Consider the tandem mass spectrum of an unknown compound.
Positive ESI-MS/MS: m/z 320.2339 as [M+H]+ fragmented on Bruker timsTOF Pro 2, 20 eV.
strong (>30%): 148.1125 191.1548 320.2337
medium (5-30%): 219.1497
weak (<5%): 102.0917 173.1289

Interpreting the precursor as [M+H]+ gives M = 320.2339 - 1.0073, i.e. 319.2266 Da.
Of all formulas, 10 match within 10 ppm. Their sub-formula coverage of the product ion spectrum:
C15H30FN3O3 -1.6 ppm, 4%
C18H29N3O2 +2.0 ppm, 100%
C11H26FN9O +6.9 ppm, 65%
Given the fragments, C18H29N3O2 is the most plausible formula (+2.0 ppm; RDBE 6).
Peak-by-peak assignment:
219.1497 C13H19N2O+, loss of C5H11NO
191.1548 C12H19N2+, loss of C6H11NO2
173.1289 C8H17N2O2+, loss of C10H13N
148.1125 C10H14N+, loss of C8H16N2O2
Structure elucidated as Cc1cccnc1C(NC(C)C(=O)NCC1CCCO1)C(C)C; its formula is C18H29N3O2.
